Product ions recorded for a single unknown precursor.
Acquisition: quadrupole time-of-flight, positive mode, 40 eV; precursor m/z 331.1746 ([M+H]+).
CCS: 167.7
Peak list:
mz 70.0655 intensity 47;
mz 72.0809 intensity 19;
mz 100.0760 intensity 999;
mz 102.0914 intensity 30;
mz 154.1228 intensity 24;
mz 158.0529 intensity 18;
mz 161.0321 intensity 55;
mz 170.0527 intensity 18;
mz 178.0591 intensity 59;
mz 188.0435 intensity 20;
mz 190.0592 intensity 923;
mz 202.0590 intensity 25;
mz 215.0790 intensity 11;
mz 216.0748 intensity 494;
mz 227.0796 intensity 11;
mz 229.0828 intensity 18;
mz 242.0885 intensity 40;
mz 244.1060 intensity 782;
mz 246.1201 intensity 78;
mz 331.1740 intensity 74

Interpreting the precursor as [M+H]+ gives M = 331.1746 - 1.0073, i.e. 330.1673 Da.
Within 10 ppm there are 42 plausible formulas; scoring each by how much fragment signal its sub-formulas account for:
C15H21F3N4O +1.7 ppm, 100%
C13H18N10O +2.5 ppm, 100%
C13H26N6S2 +3.9 ppm, 100%
C12H28ClFN4OS +5.1 ppm, 99%
Product-ion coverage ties C15H21F3N4O with C13H18N10O; formula assigned as C15H21F3N4O (+1.7 ppm, RDBE 6).
Going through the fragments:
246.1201 C11H15F3N3+, loss of C4H7NO
244.1060 C11H13F3N3+, loss of morpholine (C4H9NO)
216.0748 C9H9F3N3+, loss of C6H13NO
190.0592 C7H7F3N3+, loss of C8H15NO
100.0760 C5H10NO+, loss of C10H12F3N3; methylene-morpholinium
Bond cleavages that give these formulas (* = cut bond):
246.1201 *CC1CCN(c2nc(C)cc(C(F)(F)F)n2)C1
244.1060 *CC1CCN(c2nc(C)cc(C(F)(F)F)n2)C1
100.0760 *CN1CCOCC1
The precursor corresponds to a C15H21F3N4O species with structure Cc1cc(C(F)(F)F)nc(N2CCC(CN3CCOCC3)C2)n1.
